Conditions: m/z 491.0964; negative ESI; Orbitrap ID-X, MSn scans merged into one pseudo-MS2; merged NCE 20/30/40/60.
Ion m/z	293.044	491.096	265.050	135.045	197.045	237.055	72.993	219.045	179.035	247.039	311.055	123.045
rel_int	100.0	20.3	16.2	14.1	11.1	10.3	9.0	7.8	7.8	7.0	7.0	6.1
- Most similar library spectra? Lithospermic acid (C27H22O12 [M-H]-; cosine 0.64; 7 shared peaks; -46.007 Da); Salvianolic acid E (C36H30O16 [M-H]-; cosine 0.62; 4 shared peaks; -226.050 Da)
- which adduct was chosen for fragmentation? [M-H]-
- Determine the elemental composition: C26H20O10
- Rings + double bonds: 17
- What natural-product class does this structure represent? Shikimates and Phenylpropanoids > Lignans
- Structural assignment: O=C(C=Cc1ccc(O)c2oc(-c3ccc(O)c(O)c3)cc12)OC(Cc1ccc(O)c(O)c1)C(=O)O
- What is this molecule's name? Salvianolic acid C
